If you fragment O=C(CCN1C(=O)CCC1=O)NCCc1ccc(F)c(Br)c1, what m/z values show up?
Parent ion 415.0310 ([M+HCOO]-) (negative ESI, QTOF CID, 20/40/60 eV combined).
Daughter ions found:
s > 30 %: 98.0243 [C4H4NO2-], 369.0246 [C15H15BrFN2O3-] | m 5–30 %: 78.9187 [Br-], 151.0526, 169.0628 | w ≤ 5 %: 234.9763 [C11H8BrO-]
CCS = 184.4
